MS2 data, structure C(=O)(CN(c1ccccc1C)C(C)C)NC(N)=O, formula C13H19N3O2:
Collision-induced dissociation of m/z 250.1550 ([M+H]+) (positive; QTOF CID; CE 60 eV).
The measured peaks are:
91.0546|1.00; 120.0812|0.60; 93.0704|0.13; 77.0389|0.11;
106.0656|0.09; 107.0728|0.07; 65.0391|0.07; 118.0652|0.05
Ion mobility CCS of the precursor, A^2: 157.9
